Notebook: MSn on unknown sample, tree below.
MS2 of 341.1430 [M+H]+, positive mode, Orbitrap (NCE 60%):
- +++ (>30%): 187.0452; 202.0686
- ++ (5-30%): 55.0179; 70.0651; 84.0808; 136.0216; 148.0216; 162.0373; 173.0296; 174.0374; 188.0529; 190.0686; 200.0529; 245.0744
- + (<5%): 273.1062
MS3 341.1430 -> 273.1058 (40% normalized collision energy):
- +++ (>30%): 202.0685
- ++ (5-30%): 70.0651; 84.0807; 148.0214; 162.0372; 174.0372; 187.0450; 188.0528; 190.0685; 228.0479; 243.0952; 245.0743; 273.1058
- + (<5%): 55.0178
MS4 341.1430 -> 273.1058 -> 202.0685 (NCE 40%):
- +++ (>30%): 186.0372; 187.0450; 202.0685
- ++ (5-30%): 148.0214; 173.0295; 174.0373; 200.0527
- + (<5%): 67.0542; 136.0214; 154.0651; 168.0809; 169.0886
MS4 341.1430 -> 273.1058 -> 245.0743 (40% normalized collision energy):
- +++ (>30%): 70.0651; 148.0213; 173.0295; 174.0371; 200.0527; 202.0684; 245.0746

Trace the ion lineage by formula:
C18H21N4OS+ -(C3H4N2)-> C15H17N2OS+ -(C3H5NO)-> C12H12NS+
C18H21N4OS+ -(C3H4N2)-> C15H17N2OS+ -(C2H4)-> C13H13N2OS+
- So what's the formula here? C18H20N4OS
- Annotated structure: O=C(CCn1ccnc1)N1CCCC(c2nc3ccccc3s2)C1
